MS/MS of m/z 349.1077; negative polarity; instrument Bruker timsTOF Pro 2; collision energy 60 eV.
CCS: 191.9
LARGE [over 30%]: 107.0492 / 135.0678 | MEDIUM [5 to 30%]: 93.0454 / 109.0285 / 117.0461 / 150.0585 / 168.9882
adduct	[M-H]-
formula	C16H19ClN4O3
groups	methoxy; tertiary amine; benzene ring; pyrrolidine; aryl chloride
smiles	COC1CN(Cc2cc(Cl)c3c(c2)OCCO3)CC1c1c[nH]nn1
